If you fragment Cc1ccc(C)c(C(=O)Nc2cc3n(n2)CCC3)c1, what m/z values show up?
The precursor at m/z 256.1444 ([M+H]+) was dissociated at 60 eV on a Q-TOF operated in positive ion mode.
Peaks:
strong (>30%): 105.0702 77.0391 79.0547 103.0544
medium (5-30%): 167.0725 133.0649 180.0813
weak (<5%): 130.0657 122.0351 223.1105 166.0664 194.0970 195.0921
